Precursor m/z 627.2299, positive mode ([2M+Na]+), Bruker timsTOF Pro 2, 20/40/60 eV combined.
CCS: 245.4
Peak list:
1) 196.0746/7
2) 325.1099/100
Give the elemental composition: C15H18N4OS. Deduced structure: CC1CCCC1NC(=O)Nc1nc(-c2ccccc2)ns1.
